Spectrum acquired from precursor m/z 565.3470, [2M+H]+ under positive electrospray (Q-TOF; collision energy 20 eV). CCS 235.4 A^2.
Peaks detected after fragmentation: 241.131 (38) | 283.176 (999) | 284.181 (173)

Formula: C13H22N4O3
Smiles: C1(=O)NCC2CN(C(=O)N(CC)C(C)C)CCN2C1=O
